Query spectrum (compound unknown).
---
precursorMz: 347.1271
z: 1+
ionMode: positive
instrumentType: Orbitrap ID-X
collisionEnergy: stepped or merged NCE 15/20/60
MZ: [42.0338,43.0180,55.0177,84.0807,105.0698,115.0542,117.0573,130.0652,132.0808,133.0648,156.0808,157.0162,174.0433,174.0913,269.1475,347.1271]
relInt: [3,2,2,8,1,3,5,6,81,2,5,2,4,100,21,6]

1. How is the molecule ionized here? [M+H]+
2. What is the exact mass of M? 346.1197
3. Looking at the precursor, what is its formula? C17H20ClN4O2+
4. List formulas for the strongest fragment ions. 174.0913 C11H12NO+, 132.0808 C9H10N+, 84.0807 C5H10N+
5. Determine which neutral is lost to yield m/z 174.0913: C6H8ClN3O
6. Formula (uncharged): C17H19ClN4O2
7. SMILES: CC(=O)N1CCC(NC(=O)CCn2cc(Cl)cn2)c2ccccc21
